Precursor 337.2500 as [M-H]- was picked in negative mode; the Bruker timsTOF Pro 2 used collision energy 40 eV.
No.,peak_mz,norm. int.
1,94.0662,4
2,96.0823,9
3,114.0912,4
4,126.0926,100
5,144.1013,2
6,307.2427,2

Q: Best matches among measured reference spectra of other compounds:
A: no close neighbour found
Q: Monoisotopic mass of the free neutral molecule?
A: 338.2569
Q: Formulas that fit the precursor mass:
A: C19H34N2O3 (+1.0 ppm), C13H35N6O2P (+4.0 ppm), C19H37ClF2 (+6.2 ppm), C19H34F4 (-7.1 ppm), C14H32F2N6O (-9.7 ppm); 13 CHNOPSFCl formulas within 10 ppm
Q: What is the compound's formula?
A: C19H34N2O3
Q: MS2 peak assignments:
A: 126.0926 C7H12NO-; 114.0912 C6H12NO-; 96.0823 C6H10N-; 94.0662 C6H8N-
Q: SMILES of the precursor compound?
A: O=C(NC1CCC2(CCCCC2)CC1)N(CCO)C1CCOCC1
